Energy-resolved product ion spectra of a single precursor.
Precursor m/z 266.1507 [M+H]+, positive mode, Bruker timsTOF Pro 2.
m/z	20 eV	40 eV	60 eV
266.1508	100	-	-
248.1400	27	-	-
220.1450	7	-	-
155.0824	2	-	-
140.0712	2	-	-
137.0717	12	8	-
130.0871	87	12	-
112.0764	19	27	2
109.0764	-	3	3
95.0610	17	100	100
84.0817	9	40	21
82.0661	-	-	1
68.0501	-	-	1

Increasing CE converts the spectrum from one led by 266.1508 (C13H20N3O3+) to one led by 95.0610 (C5H7N2+).
Assigned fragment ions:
248.1400 C13H18N3O2+; 137.0717 C7H9N2O+; 130.0871 C6H12NO2+; 112.0764 C6H10NO+; 95.0610 C5H7N2+; 84.0817 C5H10N+
Determine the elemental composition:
C13H19N3O3
Name:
1-[3-(1-methyl-1H-pyrazol-4-yl)propanoyl]piperidine-3-carboxylic acid
Output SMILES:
C1C(C(=O)O)CCCN1C(=O)CCc1cnn(C)c1
